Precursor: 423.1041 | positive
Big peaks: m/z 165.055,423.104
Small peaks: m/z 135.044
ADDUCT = [M+H]+
FORMULA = C19H22N2O5S2
PRECURSOR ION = C19H23N2O5S2+
DIAGNOSTIC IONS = 135.044 = methylenedioxybenzyl or methoxybenzoyl
RDBE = 10
GROUPS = amide, methoxy, sulfonamide, benzene ring, piperidine, pyrrolidine, thiophene
SMILES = COc1cc(OC)cc(C(=O)N2CC3CC2CC3NS(=O)(=O)c2cccs2)c1
INSTRUMENT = Orbitrap ID-X
COLLISION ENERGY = NCE 20%
